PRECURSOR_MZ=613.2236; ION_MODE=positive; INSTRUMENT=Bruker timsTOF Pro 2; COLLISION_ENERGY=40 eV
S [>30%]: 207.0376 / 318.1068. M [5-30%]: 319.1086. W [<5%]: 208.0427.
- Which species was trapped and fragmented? [2M+Na]+
- Neutral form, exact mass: 295.1168
- Formula, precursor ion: C26H34N6NaO10+
- Annotate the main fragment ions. 318.1068 C13H17N3NaO5+
- Peak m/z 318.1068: C13H17N3NaO5+
- Assigned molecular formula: C13H17N3O5
- Hydrogen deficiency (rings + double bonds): 7
- Contained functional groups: carboxylic acid, amide, piperidine, pyrimidine
- Known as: 1-[2-(3-methyl-2,4-dioxo-1,2,3,4-tetrahydropyrimidin-1-yl)acetyl]piperidine-2-carboxylic acid
- Best-matching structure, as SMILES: n1(CC(=O)N2CCCCC2C(=O)O)ccc(=O)n(C)c1=O
